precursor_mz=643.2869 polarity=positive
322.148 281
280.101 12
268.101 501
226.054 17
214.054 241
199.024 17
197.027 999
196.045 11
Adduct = [2M+H]+
Formula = C17H23NO3S
Fragments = 322.148 C17H24NO3S+, 268.101 C13H18NO3S+, 197.027 C9H9O3S+
Smiles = Cc1ccc(C(=O)N(C2CCC2)C2CCC2)cc1S(C)(=O)=O
Instrument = Bruker timsTOF Pro 2
Collision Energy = 60 eV
Ccs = 243.0
